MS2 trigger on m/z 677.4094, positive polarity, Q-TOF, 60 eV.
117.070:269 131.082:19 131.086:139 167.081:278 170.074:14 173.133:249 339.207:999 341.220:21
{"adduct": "[2M+H]+", "formula": "C21H26N2O2", "precursor_ion": "C42H53N4O4+", "smiles": "CC1(C)CCc2ccccc2C(NC(=O)CCc2ccc(=O)[nH]c2)C1"}
